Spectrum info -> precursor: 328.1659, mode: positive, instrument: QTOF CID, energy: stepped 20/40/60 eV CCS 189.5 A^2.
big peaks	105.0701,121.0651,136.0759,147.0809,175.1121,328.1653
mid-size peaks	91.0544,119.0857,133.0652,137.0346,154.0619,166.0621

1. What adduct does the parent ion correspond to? [M+H]+
2. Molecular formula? C18H21N3O3
3. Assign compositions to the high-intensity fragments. 175.1121 C12H15O+, 147.0809 C10H11O+, 136.0759 C8H10NO+, 121.0651 C8H9O+, 105.0701 C8H9+
4. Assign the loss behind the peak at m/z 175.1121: C6H7N3O2
5. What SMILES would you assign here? Cc1ccc(CNC(=O)c2ccc(=O)n(C)n2)c(OCC2CC2)c1
6. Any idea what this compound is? N-{[2-(cyclopropylmethoxy)-4-methylphenyl]methyl}-1-methyl-6-oxo-1,6-dihydropyridazine-3-carboxamide
